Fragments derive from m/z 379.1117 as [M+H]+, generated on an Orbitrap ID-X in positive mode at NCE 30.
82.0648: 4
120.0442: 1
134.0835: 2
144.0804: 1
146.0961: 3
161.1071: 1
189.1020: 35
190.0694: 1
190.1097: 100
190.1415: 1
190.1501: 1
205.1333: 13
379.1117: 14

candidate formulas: C12H20FN6O3PS (+1.3 ppm), C18H19FN2O4S (-1.4 ppm), C12H19ClN6O6 (-2.7 ppm); 77 CHNOPSFCl formulas within 5 ppm
formula: C18H19FN2O4S
smiles: COc1ccc(F)cc1S(=O)(=O)Nc1ccc(N2CCCCC2=O)cc1
